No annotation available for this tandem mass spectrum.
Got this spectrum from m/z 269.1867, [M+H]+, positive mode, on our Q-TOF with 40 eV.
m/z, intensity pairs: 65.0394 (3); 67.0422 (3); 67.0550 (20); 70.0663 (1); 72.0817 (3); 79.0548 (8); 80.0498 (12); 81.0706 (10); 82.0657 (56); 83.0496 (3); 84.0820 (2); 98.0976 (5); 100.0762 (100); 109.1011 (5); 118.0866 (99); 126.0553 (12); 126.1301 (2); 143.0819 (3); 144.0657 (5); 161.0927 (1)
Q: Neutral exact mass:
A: 268.1787
Q: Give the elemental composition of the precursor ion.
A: C14H25N2O3+
Q: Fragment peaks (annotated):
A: 126.0553 C6H8NO2+; 118.0866 C5H12NO2+; 100.0762 C5H10NO+; 82.0657 C5H8N+; 81.0706 C6H9+; 80.0498 C5H6N+; 79.0548 C6H7+; 67.0550 C5H7+
Q: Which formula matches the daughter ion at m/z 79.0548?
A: C6H7+
Q: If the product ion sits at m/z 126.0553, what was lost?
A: C8H17NO
Q: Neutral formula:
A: C14H24N2O3
Q: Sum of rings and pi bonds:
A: 4
Q: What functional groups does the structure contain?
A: alcohol, urea, pyrrolidine
Q: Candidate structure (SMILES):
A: O=C(NC(C1CCC1)C1CC1)N1CC(O)CC1CO
